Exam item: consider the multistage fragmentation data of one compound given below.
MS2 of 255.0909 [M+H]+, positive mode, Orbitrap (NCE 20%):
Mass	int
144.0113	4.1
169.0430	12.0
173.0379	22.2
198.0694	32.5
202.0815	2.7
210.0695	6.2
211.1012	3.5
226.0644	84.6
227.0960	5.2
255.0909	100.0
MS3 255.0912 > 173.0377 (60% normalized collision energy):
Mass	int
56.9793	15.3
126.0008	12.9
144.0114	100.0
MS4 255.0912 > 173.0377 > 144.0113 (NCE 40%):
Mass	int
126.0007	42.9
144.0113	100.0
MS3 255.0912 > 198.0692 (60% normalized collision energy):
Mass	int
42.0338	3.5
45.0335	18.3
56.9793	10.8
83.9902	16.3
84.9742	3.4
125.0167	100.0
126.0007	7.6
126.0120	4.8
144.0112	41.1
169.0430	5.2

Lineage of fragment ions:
C10H15N4O2S+ -(C2H3NO)-> C8H12N3OS+
- Which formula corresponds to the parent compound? C10H14N4O2S
- Can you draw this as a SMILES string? NCCc1nc(C(=O)N2CCNC(=O)C2)cs1
